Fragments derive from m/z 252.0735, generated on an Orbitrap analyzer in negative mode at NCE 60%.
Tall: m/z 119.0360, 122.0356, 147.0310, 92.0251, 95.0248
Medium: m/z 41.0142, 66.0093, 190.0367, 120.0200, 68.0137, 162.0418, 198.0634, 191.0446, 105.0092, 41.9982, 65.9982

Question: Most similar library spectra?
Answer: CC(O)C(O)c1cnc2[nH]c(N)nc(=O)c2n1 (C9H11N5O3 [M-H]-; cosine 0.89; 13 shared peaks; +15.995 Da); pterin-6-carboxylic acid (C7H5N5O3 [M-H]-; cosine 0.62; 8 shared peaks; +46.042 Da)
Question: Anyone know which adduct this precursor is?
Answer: [M-H]-
Question: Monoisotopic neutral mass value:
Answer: 253.0811
Question: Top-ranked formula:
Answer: C9H11N5O4
Question: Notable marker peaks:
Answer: 41.9982 = cyanate
Question: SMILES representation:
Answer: Nc1nc(=O)c2nc(C(O)C(O)CO)cnc2[nH]1
Question: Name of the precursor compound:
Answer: neopterin
